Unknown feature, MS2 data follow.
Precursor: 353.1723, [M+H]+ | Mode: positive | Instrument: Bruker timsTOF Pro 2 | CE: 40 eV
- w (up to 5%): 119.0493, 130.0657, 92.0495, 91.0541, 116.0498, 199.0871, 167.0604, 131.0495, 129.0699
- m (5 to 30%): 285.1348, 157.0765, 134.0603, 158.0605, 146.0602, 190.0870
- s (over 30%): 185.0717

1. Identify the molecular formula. C18H20N6O2
2. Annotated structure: COC1CN(C(=O)c2ccccc2Cn2cccn2)CC1c1c[nH]nn1
